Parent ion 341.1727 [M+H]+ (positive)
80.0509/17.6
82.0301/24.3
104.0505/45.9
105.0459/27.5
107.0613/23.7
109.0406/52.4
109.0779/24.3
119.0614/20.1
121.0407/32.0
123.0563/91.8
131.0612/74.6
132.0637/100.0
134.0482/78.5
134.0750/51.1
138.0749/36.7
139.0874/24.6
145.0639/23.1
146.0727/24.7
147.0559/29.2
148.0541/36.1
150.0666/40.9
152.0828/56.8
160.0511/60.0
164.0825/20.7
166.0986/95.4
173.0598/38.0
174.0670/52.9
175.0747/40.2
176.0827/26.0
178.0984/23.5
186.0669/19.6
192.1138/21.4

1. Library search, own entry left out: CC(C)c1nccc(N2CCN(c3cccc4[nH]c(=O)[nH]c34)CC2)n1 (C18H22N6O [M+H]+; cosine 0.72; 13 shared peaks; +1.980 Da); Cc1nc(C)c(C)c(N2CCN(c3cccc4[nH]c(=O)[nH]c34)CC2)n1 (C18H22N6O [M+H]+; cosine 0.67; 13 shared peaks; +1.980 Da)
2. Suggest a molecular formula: C17H20N6O2
3. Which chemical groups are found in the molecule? methoxy, aniline nitrogen, benzene ring, piperazine, imidazole, pyrimidine
4. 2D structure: COc1nc(C)cc(N2CCN(c3cccc4[nH]c(=O)[nH]c34)CC2)n1
5. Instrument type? Bruker timsTOF Pro 2
6. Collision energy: 60 eV
7. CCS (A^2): 188.8
